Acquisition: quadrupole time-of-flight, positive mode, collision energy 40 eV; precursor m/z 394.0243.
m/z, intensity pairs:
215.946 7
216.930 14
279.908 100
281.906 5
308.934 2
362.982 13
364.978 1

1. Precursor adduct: [M+H]+
2. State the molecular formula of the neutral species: C13H17BrFN3O3S
3. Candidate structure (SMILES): CNC1CCCN(C(=O)c2cc(F)cc(S(N)(=O)=O)c2Br)C1
4. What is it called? 2-bromo-5-fluoro-3-[3-(methylamino)piperidine-1-carbonyl]benzene-1-sulfonamide
